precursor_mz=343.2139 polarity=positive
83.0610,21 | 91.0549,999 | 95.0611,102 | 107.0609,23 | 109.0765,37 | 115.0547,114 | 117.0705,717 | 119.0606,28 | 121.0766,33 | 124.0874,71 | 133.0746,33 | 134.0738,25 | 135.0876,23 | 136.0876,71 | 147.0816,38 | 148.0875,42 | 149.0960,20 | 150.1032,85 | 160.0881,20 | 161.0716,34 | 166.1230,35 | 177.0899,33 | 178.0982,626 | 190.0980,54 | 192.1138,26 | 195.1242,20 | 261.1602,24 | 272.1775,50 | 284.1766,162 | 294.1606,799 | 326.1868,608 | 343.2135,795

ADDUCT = [M+H]+
CANDIDATE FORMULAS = C12H26N10S (+1.1 ppm), C19H26N4O2 (+3.1 ppm), C16H27F5N2 (-8.2 ppm); 32 CHNOPSFCl formulas within 10 ppm
FORMULA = C19H26N4O2
PRECURSOR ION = C19H27N4O2+
FRAGMENTS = 326.1868 C19H24N3O2+, 294.1606 C18H20N3O+, 284.1766 C17H22N3O+, 178.0982 C9H12N3O+, 117.0705 C9H9+, 115.0547 C9H7+, 95.0611 C5H7N2+, 91.0549 C7H7+
DIAGNOSTIC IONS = 91.0549 = benzyl/tropylium
SMILES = COCC(Cc1ccccc1)NC1CCC(=O)NC1c1cnn(C)c1
INSTRUMENT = Bruker timsTOF Pro 2
COLLISION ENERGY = stepped 20/40/60 eV
CCS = 181.2
